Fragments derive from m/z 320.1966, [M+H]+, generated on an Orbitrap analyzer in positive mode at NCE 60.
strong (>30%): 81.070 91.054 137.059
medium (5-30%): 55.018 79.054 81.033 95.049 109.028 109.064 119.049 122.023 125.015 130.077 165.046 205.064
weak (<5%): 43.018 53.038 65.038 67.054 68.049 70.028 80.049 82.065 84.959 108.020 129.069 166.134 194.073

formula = C17H25N3O3
fragments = 137.059 C8H9O2+; 109.028 C6H5O2+; 91.054 C7H7+; 81.070 C6H9+; 79.054 C6H7+
groups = amide; urea; piperidine; furan
smiles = CCCc1occc1C(=O)N1CCC(N2CCCNC2=O)CC1
